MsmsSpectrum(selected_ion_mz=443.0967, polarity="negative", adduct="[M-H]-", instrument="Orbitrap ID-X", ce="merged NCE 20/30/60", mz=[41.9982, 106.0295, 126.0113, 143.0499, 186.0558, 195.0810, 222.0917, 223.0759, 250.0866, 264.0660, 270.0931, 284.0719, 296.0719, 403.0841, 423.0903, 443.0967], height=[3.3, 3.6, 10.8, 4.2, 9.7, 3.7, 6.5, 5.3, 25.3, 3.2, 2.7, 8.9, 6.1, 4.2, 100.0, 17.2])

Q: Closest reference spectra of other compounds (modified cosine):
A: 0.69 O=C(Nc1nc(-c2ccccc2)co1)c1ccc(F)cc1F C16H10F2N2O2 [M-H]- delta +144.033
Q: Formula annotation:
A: C23H19ClF2N2O3
Q: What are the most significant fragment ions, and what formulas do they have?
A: 423.0903 C23H17ClFN2O3-; 403.0841 C23H16ClN2O3-; 250.0866 C16H12NO2-; 223.0759 C15H11O2-; 222.0917 C15H12NO-; 186.0558 C11H8NO2-; 143.0499 C10H7O-; 126.0113 C6H5ClN-
Q: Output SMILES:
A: O=C(Nc1ccc(Cl)cc1)C1CN(C(=O)c2cccc(-c3ccco3)c2)CC(F)(F)C1
